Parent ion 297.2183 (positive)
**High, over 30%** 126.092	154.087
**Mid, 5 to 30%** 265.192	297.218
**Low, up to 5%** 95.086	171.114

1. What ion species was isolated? [M+H]+
2. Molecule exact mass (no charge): 296.2100
3. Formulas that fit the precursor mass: C16H28N2O3 (+3.5 ppm), C16H28F4 (-5.7 ppm), C11H29ClN6O (+6.4 ppm), C9H25FN8O2 (+8.7 ppm), C11H26F2N6O (-8.8 ppm); 11 CHNOPSFCl formulas within 10 ppm
4. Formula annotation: C16H28N2O3
5. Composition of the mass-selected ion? C16H29N2O3+
6. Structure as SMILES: CCC(C(=O)NC1CC(C)(OC)C1(C)C)N1CCCC1=O
7. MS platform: Bruker timsTOF Pro 2
8. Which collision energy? 20 eV
